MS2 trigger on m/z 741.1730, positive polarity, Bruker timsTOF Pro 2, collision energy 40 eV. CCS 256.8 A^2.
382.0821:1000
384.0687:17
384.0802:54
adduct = [2M+Na]+
neutral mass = 359.0915
formula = C15H16F3N3O2S
